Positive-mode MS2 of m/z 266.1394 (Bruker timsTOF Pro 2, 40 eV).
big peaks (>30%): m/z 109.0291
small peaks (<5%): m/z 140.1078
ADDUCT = [M+H]+
CANDIDATE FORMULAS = C14H19NO4 (+2.7 ppm), C12H24FNS2 (-4.9 ppm), C7H16FN7O3 (+8.5 ppm); 13 CHNOPSFCl formulas within 10 ppm
FORMULA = C14H19NO4
FRAGMENTS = 109.0291 C6H5O2+
RDBE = 6
SMILES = O=C(c1ccc(C)o1)N1CCCCC1CCC(=O)O
